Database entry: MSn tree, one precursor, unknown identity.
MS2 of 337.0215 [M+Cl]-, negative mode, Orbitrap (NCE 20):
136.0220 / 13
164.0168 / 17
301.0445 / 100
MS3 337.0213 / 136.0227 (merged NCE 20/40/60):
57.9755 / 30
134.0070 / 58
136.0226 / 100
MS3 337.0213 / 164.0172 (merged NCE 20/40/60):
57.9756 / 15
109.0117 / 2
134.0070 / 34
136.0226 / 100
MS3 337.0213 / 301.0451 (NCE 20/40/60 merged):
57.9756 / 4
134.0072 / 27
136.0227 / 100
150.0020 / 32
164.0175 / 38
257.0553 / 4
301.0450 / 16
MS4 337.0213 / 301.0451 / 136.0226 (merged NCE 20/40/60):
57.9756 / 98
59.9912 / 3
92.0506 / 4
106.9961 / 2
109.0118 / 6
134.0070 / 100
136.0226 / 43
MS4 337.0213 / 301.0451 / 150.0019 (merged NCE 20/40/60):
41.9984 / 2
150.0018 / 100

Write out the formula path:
C15H11ClFN2O2S-, minus C8H5ClFNO2 gives C7H6NS-
C15H11ClFN2O2S-, minus C7H5ClFNO gives C8H6NOS-
C15H11ClFN2O2S-, minus ClH gives C15H10FN2O2S-, minus C8H4FNO2 gives C7H6NS-
C15H11ClFN2O2S-, minus ClH gives C15H10FN2O2S-, minus C8H6FNO gives C7H4NOS-
FORMULA: C15H11FN2O2S
SMILES: Fc1cccc(NC(=O)Cn2c(=O)sc3ccccc32)c1
